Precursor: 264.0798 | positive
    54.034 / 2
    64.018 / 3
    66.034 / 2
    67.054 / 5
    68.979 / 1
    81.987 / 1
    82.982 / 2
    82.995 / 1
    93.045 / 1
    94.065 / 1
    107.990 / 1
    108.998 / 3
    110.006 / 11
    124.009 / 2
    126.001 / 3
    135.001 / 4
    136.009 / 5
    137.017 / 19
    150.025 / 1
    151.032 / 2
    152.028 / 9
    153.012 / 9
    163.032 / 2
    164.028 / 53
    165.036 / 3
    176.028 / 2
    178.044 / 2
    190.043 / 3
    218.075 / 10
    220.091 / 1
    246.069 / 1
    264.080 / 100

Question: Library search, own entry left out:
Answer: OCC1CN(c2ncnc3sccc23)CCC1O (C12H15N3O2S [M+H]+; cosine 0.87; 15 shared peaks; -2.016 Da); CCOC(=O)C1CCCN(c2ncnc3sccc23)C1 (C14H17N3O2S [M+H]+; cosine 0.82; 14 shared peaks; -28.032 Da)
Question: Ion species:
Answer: [M+H]+
Question: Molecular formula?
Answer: C12H13N3O2S
Question: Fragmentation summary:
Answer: 218.075 C11H12N3S+, 165.036 C7H7N3S+, 164.028 C7H6N3S+, 152.028 C6H6N3S+, 137.017 C6H5N2S+, 136.009 C6H4N2S+, 135.001 C6H3N2S+, 67.054 C5H7+
Question: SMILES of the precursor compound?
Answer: O=C(O)C1CCCN(c2ncnc3sccc23)C1
Question: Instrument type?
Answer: Orbitrap ID-X, MSn scans merged into one pseudo-MS2
Question: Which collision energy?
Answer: merged NCE 20/40/60
